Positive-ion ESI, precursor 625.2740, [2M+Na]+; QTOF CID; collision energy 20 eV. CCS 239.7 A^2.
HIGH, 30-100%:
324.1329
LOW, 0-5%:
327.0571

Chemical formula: C16H19N3O3.
